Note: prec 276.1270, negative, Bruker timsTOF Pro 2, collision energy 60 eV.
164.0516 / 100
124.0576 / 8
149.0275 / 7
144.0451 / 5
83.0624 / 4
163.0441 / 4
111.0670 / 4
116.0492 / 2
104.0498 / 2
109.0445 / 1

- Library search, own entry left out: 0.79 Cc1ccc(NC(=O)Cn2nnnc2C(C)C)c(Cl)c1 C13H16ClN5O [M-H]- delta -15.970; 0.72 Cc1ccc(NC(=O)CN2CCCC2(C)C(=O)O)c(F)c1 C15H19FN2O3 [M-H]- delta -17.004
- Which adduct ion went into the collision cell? [M-H]-
- Calculate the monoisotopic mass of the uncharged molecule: 277.1339
- Formula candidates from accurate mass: C13H16FN5O (+1.4 ppm), C10H17F2N5O2 (-2.7 ppm), C11H21FN3O2P (-4.6 ppm), C8H19N7O2S (+7.9 ppm); 14 CHNOPSFCl formulas within 10 ppm
- Formula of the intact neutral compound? C13H16FN5O
- For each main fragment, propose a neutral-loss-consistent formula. 164.0516 C9H7FNO-; 144.0451 C9H6NO-; 124.0576 C7H7FN-; 111.0670 C4H7N4-
- Interpret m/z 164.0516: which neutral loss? C4H8N4
- Report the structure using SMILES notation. CCCc1nnnn1CC(=O)Nc1ccc(C)c(F)c1
